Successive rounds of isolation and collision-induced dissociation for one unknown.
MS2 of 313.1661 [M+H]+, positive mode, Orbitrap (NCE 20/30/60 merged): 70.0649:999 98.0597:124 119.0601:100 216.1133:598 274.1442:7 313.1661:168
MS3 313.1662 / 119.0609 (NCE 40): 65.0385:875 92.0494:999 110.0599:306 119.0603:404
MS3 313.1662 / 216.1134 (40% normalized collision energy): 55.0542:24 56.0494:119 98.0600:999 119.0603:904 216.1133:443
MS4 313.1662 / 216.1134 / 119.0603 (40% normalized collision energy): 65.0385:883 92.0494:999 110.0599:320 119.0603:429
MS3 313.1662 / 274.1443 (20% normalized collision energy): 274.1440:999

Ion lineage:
C17H21N4O2+, minus C10H14N2O2 gives C7H7N2+
C17H21N4O2+, minus C5H7NO gives C12H14N3O+, minus C5H7NO gives C7H7N2+
C17H21N4O2+, minus C3H3 gives C14H18N4O2+
{"formula": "C17H20N4O2", "smiles": "CCc1cc(=O)nc(-c2cccc(NC(=O)C3CCCN3)c2)[nH]1", "name": "N-[3-(4-ethyl-6-oxo-1,6-dihydropyrimidin-2-yl)phenyl]pyrrolidine-2-carboxamide"}
